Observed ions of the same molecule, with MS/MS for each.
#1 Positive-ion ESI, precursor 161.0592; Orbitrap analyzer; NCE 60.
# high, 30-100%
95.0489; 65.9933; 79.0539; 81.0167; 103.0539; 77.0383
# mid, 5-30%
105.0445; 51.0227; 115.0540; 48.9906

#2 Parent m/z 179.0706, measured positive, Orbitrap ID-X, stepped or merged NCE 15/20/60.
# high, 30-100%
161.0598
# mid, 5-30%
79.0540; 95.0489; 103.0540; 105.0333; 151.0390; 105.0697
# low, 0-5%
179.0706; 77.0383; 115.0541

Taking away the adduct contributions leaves 178.0625 from 161.0592 as [M+H-H2O]+, 178.0633 from 179.0706 as [M+H]+.
1. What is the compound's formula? C10H10O3
2. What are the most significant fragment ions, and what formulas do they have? from the [M+H-H2O]+ precursor, 115.0540 C9H7+, 103.0539 C8H7+, 95.0489 C6H7O+, 79.0539 C6H7+, 77.0383 C6H5+
3. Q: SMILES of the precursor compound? C(=O)(O)c1cccc2c1OCC2C
